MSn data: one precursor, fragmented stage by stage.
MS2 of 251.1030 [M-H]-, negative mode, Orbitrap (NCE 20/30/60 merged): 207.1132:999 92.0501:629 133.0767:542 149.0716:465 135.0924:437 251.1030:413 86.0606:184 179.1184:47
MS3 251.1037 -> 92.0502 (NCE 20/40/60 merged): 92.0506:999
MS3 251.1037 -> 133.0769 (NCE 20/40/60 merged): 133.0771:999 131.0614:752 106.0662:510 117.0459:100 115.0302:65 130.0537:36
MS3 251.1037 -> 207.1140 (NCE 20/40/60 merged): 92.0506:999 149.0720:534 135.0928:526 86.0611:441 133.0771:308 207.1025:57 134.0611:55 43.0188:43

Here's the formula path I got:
C12H15N2O4- -(C6H9NO4)-> C6H6N-
C12H15N2O4- -(C4H6O4)-> C8H9N2-
C12H15N2O4- -(CO2)-> C11H15N2O2-
- Identify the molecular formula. C12H16N2O4
- Canonical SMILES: Cc1nc(C(=O)N(C)CC(C)O)ccc1C(=O)O
